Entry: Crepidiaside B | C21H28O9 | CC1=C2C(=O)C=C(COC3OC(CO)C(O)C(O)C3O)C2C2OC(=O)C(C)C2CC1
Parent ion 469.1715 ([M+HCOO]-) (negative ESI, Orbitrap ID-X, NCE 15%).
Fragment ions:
(44.9981, 42) [CHO2-]|(59.0137, 3) [C2H3O2-]|(89.0245, 7) [C3H5O3-]|(101.0245, 3) [C4H5O3-]|(119.0351, 4) [C4H7O4-]|(179.0561, 10) [C6H11O6-]|(199.1127, 5) [C14H15O-]|(243.1019, 8) [C15H15O3-]|(261.1124, 2) [C15H17O4-]|(423.1642, 100) [C21H27O9-]|(469.1698, 24)
